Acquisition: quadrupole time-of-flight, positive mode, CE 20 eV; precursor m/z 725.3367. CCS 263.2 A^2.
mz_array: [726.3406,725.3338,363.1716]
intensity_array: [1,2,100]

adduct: [2M+H]+
formula: C19H23FN2O4
rdbe: 9
